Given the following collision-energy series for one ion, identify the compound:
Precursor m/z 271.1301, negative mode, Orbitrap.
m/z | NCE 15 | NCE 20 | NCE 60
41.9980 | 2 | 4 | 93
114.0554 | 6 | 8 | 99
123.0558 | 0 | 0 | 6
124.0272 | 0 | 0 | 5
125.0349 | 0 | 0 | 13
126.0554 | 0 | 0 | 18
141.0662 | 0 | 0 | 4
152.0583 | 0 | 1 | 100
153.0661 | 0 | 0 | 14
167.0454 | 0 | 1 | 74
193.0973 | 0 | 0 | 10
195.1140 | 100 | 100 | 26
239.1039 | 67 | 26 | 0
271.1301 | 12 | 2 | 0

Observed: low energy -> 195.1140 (C10H15N2O2-) base peak; high energy -> 152.0583 (C7H8N2O2-) base peak.
What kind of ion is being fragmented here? [M-H]-. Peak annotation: 239.1039 C11H15N2O4-, 195.1140 C10H15N2O2-, 167.0454 C7H7N2O3-, 153.0661 C7H9N2O2-, 152.0583 C7H8N2O2-, 126.0554 C6H8NO2-, 125.0349 C5H5N2O2-, 114.0554 C5H8NO2-. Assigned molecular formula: C12H20N2O5. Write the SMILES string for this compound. OC(=O)C1CCCN1C(=O)C(NC(=O)OC)C(C)C.
